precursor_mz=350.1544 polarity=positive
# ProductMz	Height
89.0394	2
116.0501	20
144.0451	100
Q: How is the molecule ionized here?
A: [M+H]+
Q: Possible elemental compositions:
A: C17H23N3O3S (+3.2 ppm), C15H25FNO5P (+4.8 ppm), C19H21F2NO3 (-5.2 ppm); 58 CHNOPSFCl formulas within 10 ppm
Q: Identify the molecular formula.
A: C17H23N3O3S
Q: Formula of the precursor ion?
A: C17H24N3O3S+
Q: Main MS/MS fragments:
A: 144.0451 C9H6NO+; 116.0501 C8H6N+
Q: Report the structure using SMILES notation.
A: CCN(C1CCN(C(=O)c2ccc3cc[nH]c3c2)CC1)S(C)(=O)=O
Q: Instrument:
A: Bruker timsTOF Pro 2
Q: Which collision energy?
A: 40 eV
Q: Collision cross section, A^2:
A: 184.3
